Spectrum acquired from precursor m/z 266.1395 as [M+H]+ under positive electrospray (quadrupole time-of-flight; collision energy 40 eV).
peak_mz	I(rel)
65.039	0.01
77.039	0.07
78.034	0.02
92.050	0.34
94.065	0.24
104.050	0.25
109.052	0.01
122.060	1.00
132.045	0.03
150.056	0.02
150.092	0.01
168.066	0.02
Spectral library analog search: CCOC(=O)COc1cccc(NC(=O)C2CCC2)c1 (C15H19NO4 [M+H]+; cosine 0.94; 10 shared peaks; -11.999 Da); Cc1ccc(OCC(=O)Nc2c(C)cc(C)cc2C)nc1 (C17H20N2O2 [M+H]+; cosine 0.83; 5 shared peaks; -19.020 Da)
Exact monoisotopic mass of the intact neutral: 265.1314
Give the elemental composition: C14H19NO4
Diagnostic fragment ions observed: 77.039 = phenyl
What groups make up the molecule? ester, amide, benzene ring
Identify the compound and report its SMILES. CCOC(=O)COc1cccc(NC(=O)C(C)C)c1
